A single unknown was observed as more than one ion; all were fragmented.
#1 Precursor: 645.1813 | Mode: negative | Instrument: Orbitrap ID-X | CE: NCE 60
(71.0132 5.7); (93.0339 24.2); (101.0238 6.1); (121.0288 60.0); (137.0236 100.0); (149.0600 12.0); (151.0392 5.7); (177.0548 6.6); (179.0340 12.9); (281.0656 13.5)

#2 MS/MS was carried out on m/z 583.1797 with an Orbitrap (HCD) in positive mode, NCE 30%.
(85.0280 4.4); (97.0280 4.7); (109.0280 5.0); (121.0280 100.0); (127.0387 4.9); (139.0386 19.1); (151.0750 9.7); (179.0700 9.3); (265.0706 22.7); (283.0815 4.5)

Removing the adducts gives 600.1831 from 645.1813 as [M+HCOO]-, 600.1830 from 583.1797 as [M+H-H2O]+.
Predicted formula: C30H32O13. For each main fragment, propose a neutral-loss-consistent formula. from the [M+H-H2O]+ precursor, 265.0706 C13H13O6+, 179.0700 C10H11O3+, 151.0750 C9H11O2+, 139.0386 C7H7O3+, 121.0280 C7H5O2+. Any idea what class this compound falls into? Prenol lipids. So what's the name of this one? mudanpioside C. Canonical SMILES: CC12CC3(O)OC(O1)C1(COC(=O)c4ccccc4)C3CC21OC1OC(COC(=O)c2ccc(O)cc2)C(O)C(O)C1O.
